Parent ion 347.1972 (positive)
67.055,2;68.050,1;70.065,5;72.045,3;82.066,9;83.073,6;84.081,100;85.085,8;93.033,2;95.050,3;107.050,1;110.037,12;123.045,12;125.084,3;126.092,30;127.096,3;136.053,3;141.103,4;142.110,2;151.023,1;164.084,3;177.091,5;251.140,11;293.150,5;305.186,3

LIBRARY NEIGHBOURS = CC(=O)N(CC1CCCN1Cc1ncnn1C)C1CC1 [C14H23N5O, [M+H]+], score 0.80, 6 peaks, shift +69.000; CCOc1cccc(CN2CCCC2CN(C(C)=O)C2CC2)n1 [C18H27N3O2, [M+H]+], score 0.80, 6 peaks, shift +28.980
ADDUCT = [M+H]+
NEUTRAL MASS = 346.1893
CANDIDATE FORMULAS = C19H26N2O4 (+1.9 ppm), C13H28F2N2O6 (-4.7 ppm), C19H27ClN4 (-7.2 ppm), C15H22N8O2 (+9.7 ppm); 38 CHNOPSFCl formulas within 10 ppm
FORMULA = C19H26N2O4
PRECURSOR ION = C19H27N2O4+
FRAGMENTS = 251.140 C13H19N2O3+; 177.091 C11H13O2+; 126.092 C7H12NO+; 123.045 C7H7O2+; 110.037 C6H6O2+; 84.081 C5H10N+; 83.073 C5H9N+; 82.066 C5H8N+
SMILES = CC(=O)N1CCC(NC(=O)COc2ccc(OCC3CC3)cc2)CC1
INSTRUMENT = Bruker timsTOF Pro 2
COLLISION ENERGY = 40 eV
CCS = 180.4
